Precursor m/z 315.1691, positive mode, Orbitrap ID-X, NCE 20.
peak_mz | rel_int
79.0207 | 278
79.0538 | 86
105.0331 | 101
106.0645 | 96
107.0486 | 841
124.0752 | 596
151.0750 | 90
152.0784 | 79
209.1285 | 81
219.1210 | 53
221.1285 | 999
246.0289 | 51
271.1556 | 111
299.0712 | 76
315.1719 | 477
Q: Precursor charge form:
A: [M+H-H2O]+
Q: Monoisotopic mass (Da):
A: 332.1736
Q: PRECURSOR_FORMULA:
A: C18H23N2O3+
Q: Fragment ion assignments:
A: 221.1285 C12H17N2O2+, 124.0752 C7H10NO+, 107.0486 C7H7O+, 106.0645 C7H8N+, 105.0331 C7H5O+
Q: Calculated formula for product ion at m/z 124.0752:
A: C7H10NO+
Q: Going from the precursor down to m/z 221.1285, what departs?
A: C6H6O
Q: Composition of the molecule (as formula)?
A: C18H24N2O4
Q: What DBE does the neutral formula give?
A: 8
Q: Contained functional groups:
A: alcohol; urea; benzene ring; furan
Q: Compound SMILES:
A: CCCCOc1ccc(NC(=O)NCCC(O)c2ccoc2)cc1
